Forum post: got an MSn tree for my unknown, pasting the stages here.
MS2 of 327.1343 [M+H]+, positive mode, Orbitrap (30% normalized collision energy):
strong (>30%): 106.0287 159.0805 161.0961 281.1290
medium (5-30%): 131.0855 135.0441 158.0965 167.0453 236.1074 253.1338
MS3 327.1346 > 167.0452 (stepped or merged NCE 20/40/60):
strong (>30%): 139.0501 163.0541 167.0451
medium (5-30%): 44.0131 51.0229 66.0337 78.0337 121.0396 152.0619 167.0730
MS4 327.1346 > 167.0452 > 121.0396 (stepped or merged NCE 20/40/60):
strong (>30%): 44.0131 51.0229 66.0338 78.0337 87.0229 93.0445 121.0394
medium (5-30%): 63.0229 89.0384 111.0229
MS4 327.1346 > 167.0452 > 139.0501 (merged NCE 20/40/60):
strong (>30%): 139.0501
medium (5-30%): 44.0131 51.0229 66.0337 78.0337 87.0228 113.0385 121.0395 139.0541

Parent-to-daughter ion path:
C18H19N2O4+ -(C11H12O)-> C7H7N2O3+ -(CH2O2)-> C6H5N2O+
C18H19N2O4+ -(C11H12O)-> C7H7N2O3+ -(CO)-> C6H7N2O2+
1. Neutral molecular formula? C18H18N2O4
2. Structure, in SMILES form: COc1ccc(C(NC(=O)c2cc(C(=O)O)ccn2)C2CC2)cc1
